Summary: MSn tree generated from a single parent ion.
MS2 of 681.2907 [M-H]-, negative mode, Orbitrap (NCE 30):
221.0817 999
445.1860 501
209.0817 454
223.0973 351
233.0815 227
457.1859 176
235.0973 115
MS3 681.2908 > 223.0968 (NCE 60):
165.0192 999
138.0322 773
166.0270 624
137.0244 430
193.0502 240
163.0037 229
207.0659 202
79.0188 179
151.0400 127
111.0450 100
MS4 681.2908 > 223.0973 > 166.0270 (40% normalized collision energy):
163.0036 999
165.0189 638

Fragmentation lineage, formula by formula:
C37H45O12- -(C25H30O8)-> C12H15O4-
Q: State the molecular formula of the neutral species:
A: C37H46O12
Q: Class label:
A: Linear diarylheptanoids
Q: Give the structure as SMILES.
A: CCCC(=O)c1c(O)c(Cc2c(O)c(Cc3c(O)c(C)c(OC)c(C(=O)CCC)c3O)c(O)c(C(=O)C(C)CC)c2O)c(O)c(C)c1OC
Q: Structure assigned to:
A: Agrimol B
